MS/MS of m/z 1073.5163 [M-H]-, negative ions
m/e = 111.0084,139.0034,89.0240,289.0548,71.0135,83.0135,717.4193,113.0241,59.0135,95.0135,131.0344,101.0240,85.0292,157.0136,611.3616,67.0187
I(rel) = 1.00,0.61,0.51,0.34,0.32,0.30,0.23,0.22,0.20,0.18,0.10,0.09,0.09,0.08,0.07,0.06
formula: C52H82O23
fragments: 717.4193 C40H61O11-, 111.0084 C5H3O3-, 89.0240 C3H5O3-, 83.0135 C4H3O2-, 71.0135 C3H3O2-
rdbe: 12
smiles: CC1(C)CCC2(C(=O)OC3OC(CO)C(O)C(O)C3O)C(O)CC3(C)C(=CCC4C5(C)CCC(OC6OC(C(=O)O)C(OC7OCC(O)C(O)C7O)C(OC7OCC(O)(CO)C7O)C6O)C(C)(C)C5CCC43C)C2C1
instrument: Orbitrap ID-X
collision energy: NCE 30
